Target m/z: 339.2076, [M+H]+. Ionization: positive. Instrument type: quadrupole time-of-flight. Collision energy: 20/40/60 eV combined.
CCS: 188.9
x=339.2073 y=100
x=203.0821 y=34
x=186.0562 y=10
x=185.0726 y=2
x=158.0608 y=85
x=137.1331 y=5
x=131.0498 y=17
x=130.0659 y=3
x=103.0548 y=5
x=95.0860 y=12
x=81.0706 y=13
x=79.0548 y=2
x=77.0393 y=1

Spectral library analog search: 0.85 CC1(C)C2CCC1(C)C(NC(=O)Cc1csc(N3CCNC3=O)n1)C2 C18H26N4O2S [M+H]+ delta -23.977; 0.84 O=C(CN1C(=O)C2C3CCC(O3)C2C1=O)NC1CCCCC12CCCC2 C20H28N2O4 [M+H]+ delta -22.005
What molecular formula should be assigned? C21H26N2O2
Groups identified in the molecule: amide; benzene ring; pyridine
SMILES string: c1cccc2cc(CC(=O)NC3CCCCC34CCCC4)[nH]c(=O)c12
